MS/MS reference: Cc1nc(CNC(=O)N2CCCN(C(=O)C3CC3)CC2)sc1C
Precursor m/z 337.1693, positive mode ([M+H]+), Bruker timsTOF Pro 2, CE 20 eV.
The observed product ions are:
# ABUNDANT (>30%)
337.1697 169.1340 169.0435
# LESS ABUNDANT (5-30%)
126.0376
# LOW ABUNDANCE (<5%)
126.0919
Collision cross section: 172.2
